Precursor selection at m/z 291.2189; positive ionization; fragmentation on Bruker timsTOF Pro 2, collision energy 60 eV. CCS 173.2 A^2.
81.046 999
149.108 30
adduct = [M+H]+
neutral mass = 290.2107
formula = C16H26N4O
precursor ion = C16H27N4O+
smiles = N(C(=O)NCc1ccn(C2CCCC2)n1)C(CC)CC=C
